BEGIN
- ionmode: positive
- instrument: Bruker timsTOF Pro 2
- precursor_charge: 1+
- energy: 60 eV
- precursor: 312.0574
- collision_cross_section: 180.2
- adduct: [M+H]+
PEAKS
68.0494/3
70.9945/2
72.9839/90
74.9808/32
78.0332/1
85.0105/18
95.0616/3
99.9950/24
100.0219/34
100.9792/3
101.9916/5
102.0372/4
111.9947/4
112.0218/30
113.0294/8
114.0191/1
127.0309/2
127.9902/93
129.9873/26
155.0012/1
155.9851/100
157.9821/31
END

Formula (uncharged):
C13H14ClN3O2S
What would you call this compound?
5-chloro-6-ethoxy-N-[(4-methyl-1,3-thiazol-5-yl)methyl]pyridine-3-carboxamide
Connectivity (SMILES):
CCOc1ncc(C(=O)NCc2scnc2C)cc1Cl
